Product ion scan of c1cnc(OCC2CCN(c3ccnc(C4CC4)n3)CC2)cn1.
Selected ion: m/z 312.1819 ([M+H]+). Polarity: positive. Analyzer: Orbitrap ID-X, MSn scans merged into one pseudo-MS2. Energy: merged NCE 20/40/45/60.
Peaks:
54.0339=0.06 <C3H4N+>,119.0603=0.12 <C7H7N2+>,148.0867=0.26 <C8H10N3+>,162.1025=0.13 <C9H12N3+>,174.1026=0.03 <C10H12N3+>,188.1182=0.11 <C11H14N3+>,216.1495=0.90 <C13H18N3+>,312.1817=1.00 <C17H22N5O+>
